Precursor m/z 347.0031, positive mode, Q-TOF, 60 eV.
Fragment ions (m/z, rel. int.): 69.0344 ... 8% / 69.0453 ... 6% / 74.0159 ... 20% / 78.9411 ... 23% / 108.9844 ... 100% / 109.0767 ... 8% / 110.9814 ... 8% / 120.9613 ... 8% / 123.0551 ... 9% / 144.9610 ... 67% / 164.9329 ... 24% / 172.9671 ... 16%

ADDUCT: [M+H]+
FORMULA: C13H12Cl2N2O3S
SMILES: Cc1noc(C2CC2)c1NS(=O)(=O)c1cccc(Cl)c1Cl
NAME: 2,3-dichloro-N-(5-cyclopropyl-3-methyl-1,2-oxazol-4-yl)benzene-1-sulfonamide
